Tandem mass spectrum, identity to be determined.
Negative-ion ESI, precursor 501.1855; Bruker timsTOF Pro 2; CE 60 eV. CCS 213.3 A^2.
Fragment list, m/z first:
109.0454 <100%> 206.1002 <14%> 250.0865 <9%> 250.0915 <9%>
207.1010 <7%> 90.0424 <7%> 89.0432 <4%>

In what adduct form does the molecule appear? [2M-H]-
Formula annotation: C13H14FNO3
Can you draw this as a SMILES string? Cc1ccc(C(=O)N2CCC(C(=O)O)C2)c(F)c1
Name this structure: 1-(2-fluoro-4-methylbenzoyl)pyrrolidine-3-carboxylic acid
